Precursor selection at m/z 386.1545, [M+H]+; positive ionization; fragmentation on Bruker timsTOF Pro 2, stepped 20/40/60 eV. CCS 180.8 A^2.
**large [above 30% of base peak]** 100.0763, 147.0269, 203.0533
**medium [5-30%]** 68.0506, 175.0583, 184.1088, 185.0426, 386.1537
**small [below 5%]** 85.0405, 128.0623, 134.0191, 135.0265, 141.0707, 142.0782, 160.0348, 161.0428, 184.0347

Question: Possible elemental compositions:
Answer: C14H29Cl2N5OS (+0.6 ppm), C15H26F3N3OS2 (+0.7 ppm), C18H28NO4PS (-1.1 ppm), C19H28ClNO3S (-1.6 ppm), C20H23N3O3S (+3.1 ppm); 103 CHNOPSFCl formulas within 10 ppm
Question: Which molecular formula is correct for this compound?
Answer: C20H23N3O3S
Question: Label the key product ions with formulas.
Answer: 203.0533 C12H11OS+, 184.1088 C8H14N3O2+, 147.0269 C9H7S+, 100.0763 C5H10NO+, 68.0506 C4H6N+
Question: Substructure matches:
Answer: amide, methoxy, benzene ring, pyrrolidine, thiophene
Question: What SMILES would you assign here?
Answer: COC1CC(c2nnc(C)o2)N(C(=O)CCCc2csc3ccccc23)C1
